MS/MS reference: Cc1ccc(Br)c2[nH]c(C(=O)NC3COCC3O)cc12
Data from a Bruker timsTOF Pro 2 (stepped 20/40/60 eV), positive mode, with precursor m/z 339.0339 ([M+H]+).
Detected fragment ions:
102.047 [48]; 180.965 [530]; 207.976 [321] <C9H7BrN+>; 235.971 [1000] <C10H7BrNO+>; 339.035 [278] <C14H16BrN2O3+>
CCS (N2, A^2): 171.8
